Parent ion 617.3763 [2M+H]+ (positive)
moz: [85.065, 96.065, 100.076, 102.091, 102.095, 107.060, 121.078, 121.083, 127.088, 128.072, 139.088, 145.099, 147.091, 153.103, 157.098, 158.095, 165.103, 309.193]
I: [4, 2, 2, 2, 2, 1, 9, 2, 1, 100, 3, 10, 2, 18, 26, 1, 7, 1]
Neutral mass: 308.1848
Identify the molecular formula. C15H24N4O3
Assign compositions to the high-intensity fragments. 157.098 C7H13N2O2+, 153.103 C8H13N2O+, 128.072 C6H10NO2+
Elucidated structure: O=C(NCC1CCCOC1c1cn[nH]c1)N1CCCC1CO
Which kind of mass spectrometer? Bruker timsTOF Pro 2
Which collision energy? 60 eV
CCS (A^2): 251.4
